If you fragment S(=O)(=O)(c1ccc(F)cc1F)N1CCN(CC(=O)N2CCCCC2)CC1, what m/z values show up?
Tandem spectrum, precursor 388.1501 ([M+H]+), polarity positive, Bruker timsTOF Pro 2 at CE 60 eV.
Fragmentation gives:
68.051 3 C4H6N+
70.066 5 C4H8N+
80.051 2
82.053 8 C4H6N2+
83.062 24 C4H7N2+
96.070 4 C5H8N2+
97.077 100 C5H9N2+
99.092 6 C5H11N2+
113.021 3 C6H3F2+
127.036 7
129.016 5
160.988 2 C6H3F2OS+
176.982 10 C6H3F2O2S+
275.067 62 C11H13F2N2O2S+
Collision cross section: 192.3
